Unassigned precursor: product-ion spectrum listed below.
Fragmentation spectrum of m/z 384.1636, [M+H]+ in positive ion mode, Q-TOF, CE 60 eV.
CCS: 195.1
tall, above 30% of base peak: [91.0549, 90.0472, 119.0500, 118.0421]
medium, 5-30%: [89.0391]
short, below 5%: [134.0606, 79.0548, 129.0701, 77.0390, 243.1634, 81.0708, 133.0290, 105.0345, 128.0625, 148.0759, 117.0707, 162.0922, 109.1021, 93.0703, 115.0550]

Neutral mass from [M+H]+: 384.1636 - 1.0073 = 383.1563 Da.
For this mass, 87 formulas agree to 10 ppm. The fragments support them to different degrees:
C15H25N7OS2 +0.3 ppm, 100%
C22H25NO3S +2.1 ppm, 100%
C18H25NO8 -4.4 ppm, 100%
The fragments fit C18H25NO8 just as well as C22H25NO3S, but the true formula is C22H25NO3S (+2.1 ppm, RDBE 11).
Fragments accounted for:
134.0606 C8H8NO+, loss of C14H18O2S
119.0500 C8H7O+, loss of C14H19NO2S
118.0421 C8H6O+, loss of C14H20NO2S
91.0549 C7H7+, loss of C15H19NO3S; benzyl/tropylium
90.0472 C7H6+, loss of C15H20NO3S
89.0391 C7H5+, loss of C15H21NO3S
79.0548 C6H7+, loss of C16H19NO3S
Fragment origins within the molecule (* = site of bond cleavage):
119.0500 *Cc1cccc(C(*)=O)c1
118.0421 *Cc1cccc(C(*)=O)c1
91.0549 *Cc1cccc(*)c1
90.0472 *Cc1cccc(*)c1
Annotation: O=C(c1cccc(CS(=O)(=O)c2ccccc2)c1)N1CCCC1C1CCC1, C22H25NO3S
